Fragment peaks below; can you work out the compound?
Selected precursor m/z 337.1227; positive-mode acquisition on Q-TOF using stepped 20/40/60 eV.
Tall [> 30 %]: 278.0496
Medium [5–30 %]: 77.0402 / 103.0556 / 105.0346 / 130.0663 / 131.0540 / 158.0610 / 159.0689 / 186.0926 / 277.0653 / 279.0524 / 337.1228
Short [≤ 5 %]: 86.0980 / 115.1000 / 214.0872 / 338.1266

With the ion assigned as [M+H]+, the free molecule has mass 337.1227 - 1.0073 = 336.1154.
Accurate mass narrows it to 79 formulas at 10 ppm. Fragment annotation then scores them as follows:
C16H20N2O4S +3.1 ppm, 93%
C19H17ClN4 +3.7 ppm, 85%
C9H15ClF2N10 +4.9 ppm, 90%
Consensus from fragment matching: C16H20N2O4S (+3.1 ppm error, RDBE 8).
MS2 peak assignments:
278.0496 C13H12NO4S+, loss of C3H9N
277.0653 C13H13N2O3S+, loss of C3H8O
159.0689 C10H9NO+, loss of C6H12NO3S
158.0610 C10H8NO+, loss of C6H13NO3S
130.0663 C9H8N+, loss of C7H13NO4S
77.0402 C6H5+, loss of C10H16N2O4S; phenyl
Bond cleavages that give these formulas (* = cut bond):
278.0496 *C(=O)C(C)S(=O)(=O)Cc1cc(-c2ccccc2)on1
159.0689 *Cc1cc(-c2ccccc2)on1
158.0610 *Cc1cc(-c2ccccc2)on1
77.0402 *c1ccccc1
Match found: C16H20N2O4S / CCCNC(=O)C(C)S(=O)(=O)Cc1cc(-c2ccccc2)on1
